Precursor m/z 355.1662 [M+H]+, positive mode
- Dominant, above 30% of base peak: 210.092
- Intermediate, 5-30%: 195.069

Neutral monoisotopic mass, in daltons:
354.1580
Proposed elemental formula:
C20H22N2O4
Product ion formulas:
210.092 C14H12NO+; 195.069 C13H9NO+
Structure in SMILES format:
CN(c1ccccc1)c1ccccc1C(=O)N1CCOC(CC(=O)O)C1
MS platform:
Bruker timsTOF Pro 2
Collision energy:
40 eV
Collision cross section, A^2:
178.3
